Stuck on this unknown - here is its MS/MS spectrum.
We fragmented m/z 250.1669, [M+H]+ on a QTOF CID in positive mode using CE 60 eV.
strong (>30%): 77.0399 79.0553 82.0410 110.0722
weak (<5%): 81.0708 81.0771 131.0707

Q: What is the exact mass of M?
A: 249.1590
Q: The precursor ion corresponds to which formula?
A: C12H20N5O+
Q: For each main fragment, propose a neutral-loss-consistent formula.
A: 110.0722 C5H8N3+, 82.0410 C3H4N3+, 79.0553 C6H7+, 77.0399 C6H5+
Q: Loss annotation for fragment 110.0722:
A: C7H12N2O
Q: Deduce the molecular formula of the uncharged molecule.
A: C12H19N5O
Q: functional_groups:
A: amide; primary amine
Q: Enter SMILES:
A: C(=O)(NCc1cnn(CC)n1)C1CC(N)C2CC12
